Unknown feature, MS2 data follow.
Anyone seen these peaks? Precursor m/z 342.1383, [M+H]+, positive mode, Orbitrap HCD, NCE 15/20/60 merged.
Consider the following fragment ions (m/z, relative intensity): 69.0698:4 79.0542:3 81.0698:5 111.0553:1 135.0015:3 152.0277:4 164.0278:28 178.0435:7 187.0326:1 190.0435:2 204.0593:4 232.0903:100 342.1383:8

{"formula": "C17H19N5OS", "smiles": "Cc1ccc(OCC2CCN(c3ncnc4sccc34)CC2)nn1"}
